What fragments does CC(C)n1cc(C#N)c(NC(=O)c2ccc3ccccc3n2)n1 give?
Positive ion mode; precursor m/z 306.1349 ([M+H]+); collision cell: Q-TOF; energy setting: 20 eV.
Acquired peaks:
{"Mz": [128.050, 156.045, 264.088, 288.125, 306.136], "intensity": [100, 59, 3, 8, 49]}
CCS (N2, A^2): 174.9
